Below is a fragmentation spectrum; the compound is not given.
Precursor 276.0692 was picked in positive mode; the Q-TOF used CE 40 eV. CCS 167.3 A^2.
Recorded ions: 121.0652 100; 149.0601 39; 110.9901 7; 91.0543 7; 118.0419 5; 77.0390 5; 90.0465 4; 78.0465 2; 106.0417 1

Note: [M+H]+ assumed; M = 276.0692 - 1.0073 = 275.0619 Da.
Taking C14H13NO3S from the 35 candidates at 10 ppm (+1.1 ppm error, RDBE 9).
Fragment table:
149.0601 C9H9O2+, loss of C5H5NOS
121.0652 C8H9O+, loss of C6H5NO2S
118.0419 C8H6O+, loss of C6H8NO2S
110.9901 C5H3OS+, loss of C9H11NO2
91.0543 C7H7+, loss of C7H7NO3S; benzyl/tropylium
Parts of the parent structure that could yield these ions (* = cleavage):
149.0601 *Cc1ccc(C(=O)OC)cc1
121.0652 *Cc1ccc(C(*)=O)cc1
118.0419 *Cc1ccc(C(*)=O)cc1
110.9901 *C(=O)c1ccsc1
So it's COC(=O)c1ccc(CNC(=O)c2ccsc2)cc1, which fits C14H13NO3S.
